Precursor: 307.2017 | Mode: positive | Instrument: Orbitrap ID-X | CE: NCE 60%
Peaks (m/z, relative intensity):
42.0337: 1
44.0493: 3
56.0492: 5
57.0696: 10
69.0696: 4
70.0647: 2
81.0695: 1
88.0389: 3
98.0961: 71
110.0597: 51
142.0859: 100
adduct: [M+H]+
formula: C17H26N2O3
groups: carbamate, pyridine, piperidine
name: tert-butyl 4-{[(3-methylpyridin-4-yl)oxy]methyl}piperidine-1-carboxylate
smiles: C(=O)(OC(C)(C)C)N1CCC(COc2ccncc2C)CC1
